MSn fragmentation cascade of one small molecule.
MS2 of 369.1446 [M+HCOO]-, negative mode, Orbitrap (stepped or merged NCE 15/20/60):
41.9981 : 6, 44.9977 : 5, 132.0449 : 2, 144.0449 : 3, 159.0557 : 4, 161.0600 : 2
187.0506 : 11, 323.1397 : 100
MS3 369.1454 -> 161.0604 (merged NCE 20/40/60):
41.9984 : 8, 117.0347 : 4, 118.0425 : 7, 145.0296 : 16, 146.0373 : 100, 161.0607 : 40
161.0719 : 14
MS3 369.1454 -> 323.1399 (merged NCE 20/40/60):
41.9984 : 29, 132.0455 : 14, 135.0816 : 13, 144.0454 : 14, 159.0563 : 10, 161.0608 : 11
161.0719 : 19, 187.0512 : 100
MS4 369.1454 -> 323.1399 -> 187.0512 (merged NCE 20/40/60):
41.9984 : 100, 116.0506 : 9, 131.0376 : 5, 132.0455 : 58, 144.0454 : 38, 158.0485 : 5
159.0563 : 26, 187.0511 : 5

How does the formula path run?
C20H21N2O5- -(C10H12N2O3)-> C10H9O2-
C20H21N2O5- -(CH2O2)-> C19H19N2O3- -(C9H12O)-> C10H7N2O2-
Formula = C19H20N2O3
Smiles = COc1cc(CC(=O)Nc2cccc3c2CCNC3=O)ccc1C
